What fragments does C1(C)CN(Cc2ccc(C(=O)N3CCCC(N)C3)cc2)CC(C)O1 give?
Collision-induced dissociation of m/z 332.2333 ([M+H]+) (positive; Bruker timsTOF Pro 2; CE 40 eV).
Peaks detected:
dominant: 172.1131 [C12H14N+]	91.0552 [C7H7+]	232.1340 [C14H18NO2+]	82.0663 [C5H8N+]	120.0817 [C8H10N+]	99.0925 [C5H11N2+]
intermediate: 125.0721 [C6H9N2O+]	105.0352 [C7H5O+]	119.0501 [C8H7O+]	83.0737 [C5H9N+]	217.1336 [C13H17N2O+]	70.0665 [C4H8N+]	200.1075 [C13H14NO+]	126.0919 [C7H12NO+]	148.0762 [C9H10NO+]	97.0774 [C5H9N2+]	199.1238 [C13H15N2+]	130.0660 [C9H8N+]	174.0921 [C11H12NO+]	131.0508 [C9H7O+]
CCS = 206.7
